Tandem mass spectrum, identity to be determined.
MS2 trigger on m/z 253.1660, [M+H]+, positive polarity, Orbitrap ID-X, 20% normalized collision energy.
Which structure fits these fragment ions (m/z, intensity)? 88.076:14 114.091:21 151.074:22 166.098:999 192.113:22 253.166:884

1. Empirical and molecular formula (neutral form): C12H20N4O2
2. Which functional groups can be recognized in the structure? alcohol; methoxy; tertiary amine; piperazine; pyrimidine
3. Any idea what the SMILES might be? COc1c(C)ncnc1N1CCN(CCO)CC1
